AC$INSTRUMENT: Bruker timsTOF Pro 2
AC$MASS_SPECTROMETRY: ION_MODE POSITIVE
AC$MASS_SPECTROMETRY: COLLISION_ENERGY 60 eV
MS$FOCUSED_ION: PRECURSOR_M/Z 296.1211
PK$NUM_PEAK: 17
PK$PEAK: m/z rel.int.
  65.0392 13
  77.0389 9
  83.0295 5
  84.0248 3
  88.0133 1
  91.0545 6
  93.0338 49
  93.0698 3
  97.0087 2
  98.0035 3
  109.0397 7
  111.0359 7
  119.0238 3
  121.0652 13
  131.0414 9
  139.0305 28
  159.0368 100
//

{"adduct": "[M+H-CH3OH]+", "neutral_mass": "327.1394", "fragments": "159.0368 C6H5F2N2O+, 139.0305 C6H4FN2O+, 131.0414 C5H5F2N2+, 121.0652 C8H9O+, 93.0338 C6H5O+", "formula": "C15H19F2N3O3", "smiles": "COC(=O)C1C2CCC(C2)C1NC(=O)c1cnn(C)c1C(F)F"}
